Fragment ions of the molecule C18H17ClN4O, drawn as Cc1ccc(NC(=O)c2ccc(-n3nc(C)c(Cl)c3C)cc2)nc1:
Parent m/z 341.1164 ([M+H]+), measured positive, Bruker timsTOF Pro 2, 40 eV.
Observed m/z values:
92.0497; 24
128.0497; 3
164.0270; 12
169.0766; 5
170.0825; 8
205.0524; 20
233.0483; 100
323.1056; 5
